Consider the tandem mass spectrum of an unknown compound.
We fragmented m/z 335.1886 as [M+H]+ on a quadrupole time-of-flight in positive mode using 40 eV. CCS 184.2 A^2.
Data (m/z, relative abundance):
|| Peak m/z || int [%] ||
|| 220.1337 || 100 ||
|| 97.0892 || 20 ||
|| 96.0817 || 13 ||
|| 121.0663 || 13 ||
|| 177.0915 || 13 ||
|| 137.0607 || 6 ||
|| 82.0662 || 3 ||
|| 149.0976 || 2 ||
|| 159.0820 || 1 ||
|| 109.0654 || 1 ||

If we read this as [M+H]+, the neutral should be 335.1886 - 1.0073 = 334.1813 Da.
Taking C17H23FN4O2 from the 32 candidates at 10 ppm (+2.5 ppm error, RDBE 8).
Explaining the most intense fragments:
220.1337 C13H18NO2+, loss of C4H6FN3
177.0915 C11H13O2+, loss of C6H11FN4
137.0607 C8H9O2+, loss of C9H15FN4
97.0892 C6H11N+, loss of C11H13FN3O2
96.0817 C6H10N+, loss of C11H14FN3O2
Fragment-to-structure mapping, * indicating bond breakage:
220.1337 *CN1CCC(Oc2ccc(OC)cc2)CC1
137.0607 *C(*)Oc1ccc(OC)cc1
97.0892 *CN1CCC(*)CC1
96.0817 *CN1CCC(*)CC1
Verdict: COc1ccc(OC2CCN(Cc3ncnn3CCF)CC2)cc1 (formula C17H23FN4O2).
